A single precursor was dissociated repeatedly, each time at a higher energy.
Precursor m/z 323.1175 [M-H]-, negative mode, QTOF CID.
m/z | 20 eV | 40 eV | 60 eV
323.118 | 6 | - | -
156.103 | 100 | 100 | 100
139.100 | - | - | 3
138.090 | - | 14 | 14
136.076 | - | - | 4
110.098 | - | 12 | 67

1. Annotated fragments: 156.103 C8H14NO2-; 110.098 C7H12N-
2. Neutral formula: C16H21ClN2O3
3. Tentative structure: O=C(O)CCC1CCCCN1C(=O)NCc1cccc(Cl)c1
4. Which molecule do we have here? 3-(1-{[(3-chlorophenyl)methyl]carbamoyl}piperidin-2-yl)propanoic acid
